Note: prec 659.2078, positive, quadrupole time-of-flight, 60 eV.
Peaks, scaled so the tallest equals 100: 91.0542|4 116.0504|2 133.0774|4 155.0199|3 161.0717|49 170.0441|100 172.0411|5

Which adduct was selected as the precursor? [2M+H]+. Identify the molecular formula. C17H16FN3OS. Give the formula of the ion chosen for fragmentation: C34H33F2N6O2S2+. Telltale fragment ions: 91.0542 = benzyl/tropylium. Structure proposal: CSc1ccc(NCc2nnc(Cc3ccccc3)o2)cc1F.
